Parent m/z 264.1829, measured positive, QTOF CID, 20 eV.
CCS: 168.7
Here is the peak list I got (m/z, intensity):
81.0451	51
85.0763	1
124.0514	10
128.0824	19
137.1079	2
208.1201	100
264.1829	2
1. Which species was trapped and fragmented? [M+H]+
2. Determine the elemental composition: C13H21N5O
3. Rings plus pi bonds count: 6
4. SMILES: CC(C)c1noc(NCc2cnn(C(C)(C)C)c2)n1
